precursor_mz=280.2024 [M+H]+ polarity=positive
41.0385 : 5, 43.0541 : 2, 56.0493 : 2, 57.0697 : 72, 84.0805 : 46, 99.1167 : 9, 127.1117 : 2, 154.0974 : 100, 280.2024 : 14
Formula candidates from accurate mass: C15H25N3O2 (+1.6 ppm), C12H26FN3O3 (-2.5 ppm), C13H30NO3P (-4.3 ppm), C10H26ClN7 (+4.7 ppm), C14H30ClNO2 (-5.0 ppm); 6 CHNOPSFCl formulas within 5 ppm
Formula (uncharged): C15H25N3O2
How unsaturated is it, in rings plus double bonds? 5
Best-matching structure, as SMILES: CCCC(C(=O)N1CCCCC1c1ncon1)C(C)C
Instrument: Orbitrap ID-X
Collision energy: NCE 15/20/60 merged
